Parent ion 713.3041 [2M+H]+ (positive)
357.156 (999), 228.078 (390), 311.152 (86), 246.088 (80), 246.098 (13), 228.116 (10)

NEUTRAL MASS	356.1485
FORMULA	C18H20N4O4
SMILES	Cn1cncc1C(=O)Nc1cccc(C(=O)N2CCCCC2C(=O)O)c1
INSTRUMENT	Bruker timsTOF Pro 2
COLLISION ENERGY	stepped 20/40/60 eV
CCS	249.2
